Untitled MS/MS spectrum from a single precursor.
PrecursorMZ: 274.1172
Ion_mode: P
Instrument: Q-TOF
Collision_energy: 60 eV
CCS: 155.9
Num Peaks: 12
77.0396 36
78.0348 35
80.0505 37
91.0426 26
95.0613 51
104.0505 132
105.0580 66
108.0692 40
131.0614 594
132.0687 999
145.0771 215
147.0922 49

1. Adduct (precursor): [M+H]+
2. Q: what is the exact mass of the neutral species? 273.1089
3. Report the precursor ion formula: C12H15F3N3O+
4. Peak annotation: 147.0922 C9H11N2+, 132.0687 C8H8N2+
5. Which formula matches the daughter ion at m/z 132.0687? C8H8N2+
6. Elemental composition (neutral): C12H14F3N3O
7. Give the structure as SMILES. Cc1ccnc(C(NC(=O)CC(F)(F)F)C2CC2)n1
